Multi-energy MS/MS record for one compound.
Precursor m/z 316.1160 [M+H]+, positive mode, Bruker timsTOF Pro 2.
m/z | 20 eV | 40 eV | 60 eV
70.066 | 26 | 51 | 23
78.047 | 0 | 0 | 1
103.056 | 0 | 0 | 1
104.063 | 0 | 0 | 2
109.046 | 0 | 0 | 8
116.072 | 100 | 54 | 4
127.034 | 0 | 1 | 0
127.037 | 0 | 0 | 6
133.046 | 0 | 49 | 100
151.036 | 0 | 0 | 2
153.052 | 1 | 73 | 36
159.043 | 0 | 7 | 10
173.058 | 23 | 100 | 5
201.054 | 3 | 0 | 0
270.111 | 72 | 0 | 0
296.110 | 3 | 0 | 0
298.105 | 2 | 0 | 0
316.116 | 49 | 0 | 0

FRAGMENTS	270.111 C14H15F3NO+, 173.058 C9H8F3+, 116.072 C5H10NO2+, 70.066 C4H8N+
FORMULA	C15H16F3NO3
SMILES	FC(F)(F)c1ccc(CCC(=O)N2CCCC2C(=O)O)cc1
